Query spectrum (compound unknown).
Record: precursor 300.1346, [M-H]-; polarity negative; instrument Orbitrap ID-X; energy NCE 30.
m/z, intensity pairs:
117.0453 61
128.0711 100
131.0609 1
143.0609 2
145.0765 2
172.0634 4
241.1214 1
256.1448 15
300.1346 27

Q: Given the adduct [M-H]-, what is the neutral mass? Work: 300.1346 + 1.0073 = 301.1419 Da.
Note: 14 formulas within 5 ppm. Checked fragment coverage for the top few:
C8H23N5O5S -0.4 ppm, 54%
C10H20N7O2P +0.9 ppm, 92%
C16H19N3O3 -2.5 ppm, 100%
C9H16FN9O2 +2.6 ppm, 91%
C8H21ClFN7O2 -3.5 ppm, 64%
C16H19N3O3 is favoured by the fragmentation data (-2.5 ppm; RDBE 9).
Working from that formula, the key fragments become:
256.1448 C15H18N3O-, loss of carbon dioxide (CO2)
172.0634 C10H8N2O-, loss of C6H10NO2
128.0711 C6H10NO2-, loss of C10H8N2O
117.0453 C7H5N2-, loss of C9H13NO3
For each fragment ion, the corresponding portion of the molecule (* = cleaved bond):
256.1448 *C1CCN(C(=O)C(C)n2cnc3ccccc32)CC1
172.0634 *C(=O)C(C)n1cnc2ccccc21
128.0711 *N1CCC(C(=O)O)CC1
117.0453 *n1cnc2ccccc21
All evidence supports C16H19N3O3 with the connectivity CC(C(=O)N1CCC(C(=O)O)CC1)n1cnc2ccccc21.
